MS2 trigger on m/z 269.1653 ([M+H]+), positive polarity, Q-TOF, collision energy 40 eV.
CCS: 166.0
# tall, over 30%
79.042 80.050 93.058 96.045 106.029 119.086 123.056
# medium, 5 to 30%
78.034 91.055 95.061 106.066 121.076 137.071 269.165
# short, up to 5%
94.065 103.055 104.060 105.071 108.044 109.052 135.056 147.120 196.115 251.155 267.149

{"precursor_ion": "C17H21N2O+", "formula": "C17H20N2O", "rdbe": "9", "name": "N-[3-(2,4-dimethylphenyl)propyl]pyridine-4-carboxamide", "smiles": "Cc1ccc(CCCNC(=O)c2ccncc2)c(C)c1"}
